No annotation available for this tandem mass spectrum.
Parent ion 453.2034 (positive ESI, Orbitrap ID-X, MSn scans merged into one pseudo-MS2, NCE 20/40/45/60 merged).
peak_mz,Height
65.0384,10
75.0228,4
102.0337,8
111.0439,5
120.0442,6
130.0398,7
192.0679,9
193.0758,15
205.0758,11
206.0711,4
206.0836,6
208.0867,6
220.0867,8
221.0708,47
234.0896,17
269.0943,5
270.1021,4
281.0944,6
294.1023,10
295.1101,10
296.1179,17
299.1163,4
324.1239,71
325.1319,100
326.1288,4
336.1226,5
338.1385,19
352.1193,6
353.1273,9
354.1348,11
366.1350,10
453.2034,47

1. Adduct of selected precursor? [M+H]+
2. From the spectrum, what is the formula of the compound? C26H24N6O2
3. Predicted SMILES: CC(C)NC(=O)COc1cccc(-c2nc(Nc3ccc4[nH]ncc4c3)c3ccccc3n2)c1
